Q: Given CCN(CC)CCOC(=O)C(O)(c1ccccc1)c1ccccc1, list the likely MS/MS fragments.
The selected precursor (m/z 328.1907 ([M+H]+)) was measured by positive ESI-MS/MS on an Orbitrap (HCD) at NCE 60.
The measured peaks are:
+++ [>30%] at m/z 72.081 [C4H10N+], 100.112 [C6H14N+], 105.033 [C7H5O+], 118.123 [C6H16NO+].
++ [5-30%] at m/z 44.049 [C2H6N+], 45.033 [C2H5O+], 73.028 [C3H5O2+], 77.038 [C6H5+], 95.049, 167.086 [C13H11+].
